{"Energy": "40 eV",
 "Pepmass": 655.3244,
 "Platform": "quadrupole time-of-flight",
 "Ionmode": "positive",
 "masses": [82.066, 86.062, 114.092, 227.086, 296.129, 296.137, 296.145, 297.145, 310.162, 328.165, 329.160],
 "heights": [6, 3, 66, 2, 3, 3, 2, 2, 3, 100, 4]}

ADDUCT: [2M+H]+
NEUTRAL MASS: 327.1583
FORMULA: C18H21N3O3
SMILES: c1oc(CN2CCC(OC)C2)nc1C(=O)N1Cc2ccccc2C1
